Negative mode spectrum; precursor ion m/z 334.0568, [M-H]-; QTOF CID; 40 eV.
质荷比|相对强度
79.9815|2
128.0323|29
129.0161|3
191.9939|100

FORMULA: C13H15F2NO5S
SMILES: C1CC(CC(=O)O)(NS(=O)(=O)c2ccc(F)c(F)c2)CCO1
